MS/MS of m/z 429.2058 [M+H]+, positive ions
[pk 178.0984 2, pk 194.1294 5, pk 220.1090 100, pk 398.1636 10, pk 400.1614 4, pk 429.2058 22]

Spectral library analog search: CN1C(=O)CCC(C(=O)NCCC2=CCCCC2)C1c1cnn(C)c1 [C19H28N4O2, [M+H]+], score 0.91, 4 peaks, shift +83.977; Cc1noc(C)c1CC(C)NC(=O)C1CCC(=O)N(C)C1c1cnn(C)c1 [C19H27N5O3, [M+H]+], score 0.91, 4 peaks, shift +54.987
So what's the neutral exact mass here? 428.1979
Which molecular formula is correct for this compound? C23H29ClN4O2
Name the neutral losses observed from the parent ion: CH5N (methylamine) to 398.1636
Assigned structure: CN1C(=O)CCC(C(=O)NCC2(c3cccc(Cl)c3)CCCC2)C1c1cnn(C)c1
Identify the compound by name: N-{[1-(3-chlorophenyl)cyclopentyl]methyl}-1-methyl-2-(1-methyl-1H-pyrazol-4-yl)-6-oxopiperidine-3-carboxamide
MS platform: Bruker timsTOF Pro 2
Energy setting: 20 eV
CCS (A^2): 201.9
